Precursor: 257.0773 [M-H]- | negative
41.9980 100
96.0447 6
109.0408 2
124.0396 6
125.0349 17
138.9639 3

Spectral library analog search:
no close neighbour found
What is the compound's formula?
C10H14N2O6
In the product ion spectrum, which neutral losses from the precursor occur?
C5H8O4 (an anhydropentose) to 125.0349
Which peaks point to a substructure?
41.9980 = cyanate
Chemical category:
Pyrimidine nucleosides
Give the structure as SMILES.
C1(O)C(O)C(CO)OC1n1cc(C)c(=O)[nH]c1=O
Name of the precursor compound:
5-Methyluridine
Taxa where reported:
Ctenodiscus crispatus
MS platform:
Orbitrap ID-X
Which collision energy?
NCE 60%
